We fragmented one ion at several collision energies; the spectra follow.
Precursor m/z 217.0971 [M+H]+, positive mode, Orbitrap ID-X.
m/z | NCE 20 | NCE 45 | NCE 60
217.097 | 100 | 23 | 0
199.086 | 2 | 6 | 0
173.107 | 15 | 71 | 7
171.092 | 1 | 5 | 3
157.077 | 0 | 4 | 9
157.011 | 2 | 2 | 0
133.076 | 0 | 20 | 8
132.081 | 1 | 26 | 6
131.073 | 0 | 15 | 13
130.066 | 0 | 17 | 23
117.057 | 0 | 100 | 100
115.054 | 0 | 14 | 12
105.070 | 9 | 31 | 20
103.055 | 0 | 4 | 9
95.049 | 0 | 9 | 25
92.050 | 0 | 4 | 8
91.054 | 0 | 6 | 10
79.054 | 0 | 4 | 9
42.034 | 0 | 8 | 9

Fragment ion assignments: 173.107 C11H13N2+. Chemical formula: C12H12N2O2. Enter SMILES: Cc1nn(-c2ccccc2)c(C)c1C(=O)O. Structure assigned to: 3,5-Dimethyl-1-phenyl-1H-pyrazole-4-carboxylic acid.
